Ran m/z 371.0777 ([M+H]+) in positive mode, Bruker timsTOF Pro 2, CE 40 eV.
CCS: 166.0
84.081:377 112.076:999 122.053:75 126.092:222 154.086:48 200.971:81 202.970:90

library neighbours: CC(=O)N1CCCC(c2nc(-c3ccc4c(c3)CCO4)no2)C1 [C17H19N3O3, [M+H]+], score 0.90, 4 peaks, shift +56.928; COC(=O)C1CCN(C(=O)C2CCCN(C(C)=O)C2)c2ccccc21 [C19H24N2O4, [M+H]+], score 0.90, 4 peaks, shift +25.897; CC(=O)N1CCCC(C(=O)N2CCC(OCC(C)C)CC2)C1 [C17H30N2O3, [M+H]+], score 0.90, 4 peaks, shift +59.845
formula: C16H20BrFN2O2
fragments: 200.971 C8H7BrF+, 154.086 C8H12NO2+, 126.092 C7H12NO+, 122.053 C8H7F+, 112.076 C6H10NO+, 84.081 C5H10N+
smiles: C(CNC(=O)C1CCCN(C(C)=O)C1)c1ccc(F)c(Br)c1
name: 1-acetyl-N-[2-(3-bromo-4-fluorophenyl)ethyl]piperidine-3-carboxamide
